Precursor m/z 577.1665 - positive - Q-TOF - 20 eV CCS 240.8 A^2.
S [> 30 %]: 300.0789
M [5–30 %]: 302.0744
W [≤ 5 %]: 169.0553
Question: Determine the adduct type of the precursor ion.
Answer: [2M+Na]+
Question: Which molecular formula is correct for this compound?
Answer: C13H15N3O2S
Question: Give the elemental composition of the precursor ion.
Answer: C26H30N6NaO4S2+
Question: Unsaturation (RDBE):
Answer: 8
